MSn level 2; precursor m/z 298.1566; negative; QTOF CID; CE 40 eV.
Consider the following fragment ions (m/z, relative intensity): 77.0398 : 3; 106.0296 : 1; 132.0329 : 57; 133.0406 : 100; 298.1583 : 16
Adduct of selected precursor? [M-H]-. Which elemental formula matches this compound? C17H21N3O2. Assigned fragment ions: 133.0406 C7H5N2O-; 132.0329 C7H4N2O-. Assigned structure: O=C(NC1C2CCCC1CCC2)c1n[nH]c2ccc(O)cc12.
